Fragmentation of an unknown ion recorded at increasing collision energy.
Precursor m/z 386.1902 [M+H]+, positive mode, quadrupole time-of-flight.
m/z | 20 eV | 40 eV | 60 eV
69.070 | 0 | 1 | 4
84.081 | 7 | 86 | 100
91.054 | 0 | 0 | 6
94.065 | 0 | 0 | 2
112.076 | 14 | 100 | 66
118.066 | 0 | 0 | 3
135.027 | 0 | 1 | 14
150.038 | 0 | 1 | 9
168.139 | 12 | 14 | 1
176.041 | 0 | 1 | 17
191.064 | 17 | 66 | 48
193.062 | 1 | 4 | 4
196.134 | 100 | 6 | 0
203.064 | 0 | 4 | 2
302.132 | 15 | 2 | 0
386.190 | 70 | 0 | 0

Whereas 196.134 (C11H18NO2+) is the most intense fragment under gentle conditions, 84.081 (C5H10N+) prevails under harsh ones.
Q: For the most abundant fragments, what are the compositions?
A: 302.132 C16H20N3OS+; 196.134 C11H18NO2+; 191.064 C10H11N2S+; 176.041 C9H8N2S+; 168.139 C10H18NO+; 112.076 C6H10NO+; 84.081 C5H10N+
Q: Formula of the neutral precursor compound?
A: C21H27N3O2S
Q: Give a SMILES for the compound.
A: c1ccc(-c2cnc(N(C)C(=O)C3CCCN(C(=O)C(C)CC)C3)s2)cc1
Q: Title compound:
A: N-methyl-1-(2-methylbutanoyl)-N-(5-phenyl-1,3-thiazol-2-yl)piperidine-3-carboxamide
